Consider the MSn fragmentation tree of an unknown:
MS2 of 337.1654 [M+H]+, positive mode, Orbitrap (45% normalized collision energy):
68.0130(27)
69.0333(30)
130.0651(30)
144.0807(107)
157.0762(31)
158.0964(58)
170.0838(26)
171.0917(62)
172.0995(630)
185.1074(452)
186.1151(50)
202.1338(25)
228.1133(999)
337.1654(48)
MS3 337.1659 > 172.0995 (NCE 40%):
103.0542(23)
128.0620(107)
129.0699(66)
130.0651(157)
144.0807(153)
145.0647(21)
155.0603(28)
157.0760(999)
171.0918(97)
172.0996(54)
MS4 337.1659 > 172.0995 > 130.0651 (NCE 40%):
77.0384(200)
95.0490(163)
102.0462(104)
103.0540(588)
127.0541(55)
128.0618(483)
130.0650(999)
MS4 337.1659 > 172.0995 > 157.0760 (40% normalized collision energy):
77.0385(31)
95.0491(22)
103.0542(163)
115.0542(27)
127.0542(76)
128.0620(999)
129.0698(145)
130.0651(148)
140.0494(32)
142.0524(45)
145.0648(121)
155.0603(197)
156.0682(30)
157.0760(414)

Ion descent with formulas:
C19H21N4O2+ -(C8H9N2O2)-> C11H12N2+ -(C2H4N)-> C9H8N+
C19H21N4O2+ -(C8H9N2O2)-> C11H12N2+ -(CH3)-> C10H9N2+
FORMULA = C19H20N4O2
SMILES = O=C(NCCc1ccc(-c2ccnn2C)cc1)c1cc(C2CC2)on1
